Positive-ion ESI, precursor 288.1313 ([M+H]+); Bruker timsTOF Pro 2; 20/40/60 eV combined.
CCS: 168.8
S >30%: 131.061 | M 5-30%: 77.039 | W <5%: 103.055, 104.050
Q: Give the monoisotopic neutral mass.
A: 287.1234
Q: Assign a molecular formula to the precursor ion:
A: C16H16F2N3+
Q: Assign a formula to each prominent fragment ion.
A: 131.061 C8H7N2+, 103.055 C8H7+, 77.039 C6H5+
Q: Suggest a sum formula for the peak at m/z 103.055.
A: C8H7+
Q: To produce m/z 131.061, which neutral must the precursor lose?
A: C8H9F2N
Q: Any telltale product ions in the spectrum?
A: 77.039 = phenyl
Q: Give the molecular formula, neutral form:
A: C16H15F2N3
Q: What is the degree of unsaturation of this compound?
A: 10
Q: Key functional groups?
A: secondary amine, benzene ring, pyrazole, aryl fluoride
Q: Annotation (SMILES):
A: Fc1ccc(F)c(CCNCc2ccc3cn[nH]c3c2)c1
